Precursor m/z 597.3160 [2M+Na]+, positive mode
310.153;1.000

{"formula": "C16H21N3O2", "precursor_ion": "C32H42N6NaO4+", "fragments": "310.153 C16H21N3NaO2+", "instrument": "Bruker timsTOF Pro 2", "collision_energy": "20/40/60 eV combined", "ccs": "237.6"}
